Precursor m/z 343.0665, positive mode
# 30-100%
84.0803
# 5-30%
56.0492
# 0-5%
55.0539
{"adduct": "[M+H]+", "formula": "C14H19IN2", "diagnostic_ions": "84.0803 = tetrahydropyridinium (piperidine type)", "groups": "secondary amine; tertiary amine; benzene ring; piperidine", "smiles": "C1NCCCC1N1CCc2c(I)cccc2C1", "name": "5-Iodo-2-(piperidin-3-yl)-1,2,3,4-tetrahydroisoquinoline", "instrument": "Orbitrap ID-X", "collision_energy": "60% (normalized)"}
